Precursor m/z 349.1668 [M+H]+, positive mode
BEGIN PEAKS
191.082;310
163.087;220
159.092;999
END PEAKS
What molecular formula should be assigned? C20H20N4O2
Structure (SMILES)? Cc1cc(NC(=O)C(C)n2nc3c(cc2=O)CCC3)c2ccccc2n1
Instrument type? Orbitrap ID-X
Energy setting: 30% (normalized)
